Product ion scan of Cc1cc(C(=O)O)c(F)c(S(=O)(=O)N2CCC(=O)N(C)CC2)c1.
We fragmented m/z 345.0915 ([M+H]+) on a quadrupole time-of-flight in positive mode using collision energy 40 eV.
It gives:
303.082 = 20 / 291.082 = 47 / 285.071 = 62 / 274.054 = 21 / 273.071 = 74 / 260.039 = 54 / 244.044 = 26 / 216.997 = 100 / 201.002 = 34 / 181.041 = 20 / 153.035 = 26 / 137.040 = 31 / 112.076 = 93 / 109.045 = 17 / 98.061 = 29 / 97.045 = 22
